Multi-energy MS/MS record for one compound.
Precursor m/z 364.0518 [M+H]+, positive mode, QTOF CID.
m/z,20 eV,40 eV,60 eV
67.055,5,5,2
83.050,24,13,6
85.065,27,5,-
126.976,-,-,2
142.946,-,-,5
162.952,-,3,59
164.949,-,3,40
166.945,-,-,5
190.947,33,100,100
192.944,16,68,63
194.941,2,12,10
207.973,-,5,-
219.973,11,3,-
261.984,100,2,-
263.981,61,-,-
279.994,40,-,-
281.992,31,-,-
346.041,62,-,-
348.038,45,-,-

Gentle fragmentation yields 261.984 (C10H7Cl2FNO2+) as the main ion, while stronger fragmentation makes 190.947 (C7H2Cl2FO+) the main ion.
1. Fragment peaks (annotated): 346.041 C15H15Cl2FNO3+; 279.994 C10H9Cl2FNO3+; 261.984 C10H7Cl2FNO2+; 219.973 C8H5Cl2FNO+; 190.947 C7H2Cl2FO+; 162.952 C6H2Cl2F+; 85.065 C5H9O+; 83.050 C5H7O+
2. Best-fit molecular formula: C15H16Cl2FNO4
3. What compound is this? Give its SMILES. O=C(O)CCN(C(=O)c1cc(F)c(Cl)cc1Cl)C1CCOCC1
